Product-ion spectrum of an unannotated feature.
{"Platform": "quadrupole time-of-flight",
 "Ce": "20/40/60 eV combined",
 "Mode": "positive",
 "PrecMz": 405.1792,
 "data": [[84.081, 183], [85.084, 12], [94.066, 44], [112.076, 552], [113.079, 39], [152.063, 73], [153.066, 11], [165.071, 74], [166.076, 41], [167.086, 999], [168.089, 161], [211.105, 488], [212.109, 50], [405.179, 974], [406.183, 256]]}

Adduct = [M+H]+
Precursor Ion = C22H24F3N2O2+
Fragments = 211.105 C8H14F3N2O+, 112.076 C6H10NO+, 84.081 C5H10N+
Formula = C22H23F3N2O2
Smiles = c1cccc(-c2ccc(CC(=O)N3CCC(C(=O)NCC(F)(F)F)CC3)cc2)c1
